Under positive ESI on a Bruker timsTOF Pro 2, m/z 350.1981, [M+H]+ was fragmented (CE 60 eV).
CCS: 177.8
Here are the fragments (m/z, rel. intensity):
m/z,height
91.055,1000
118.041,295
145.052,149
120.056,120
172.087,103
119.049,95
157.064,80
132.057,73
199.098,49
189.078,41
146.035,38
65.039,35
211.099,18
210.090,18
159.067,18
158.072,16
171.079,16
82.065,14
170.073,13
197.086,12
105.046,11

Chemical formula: C20H23N5O. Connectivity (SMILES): CC1(C)CN(C(=O)c2nccn3ccnc23)CCN1Cc1ccccc1.
